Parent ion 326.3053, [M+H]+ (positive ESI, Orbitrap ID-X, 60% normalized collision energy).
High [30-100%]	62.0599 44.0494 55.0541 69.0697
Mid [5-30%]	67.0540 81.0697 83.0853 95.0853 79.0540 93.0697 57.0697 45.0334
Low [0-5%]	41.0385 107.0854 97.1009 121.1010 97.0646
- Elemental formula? C20H39NO2
- Structure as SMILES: CCCCCCCCC=CCCCCCCCC(=O)NCCO
- What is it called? n-oleoylethanolamine
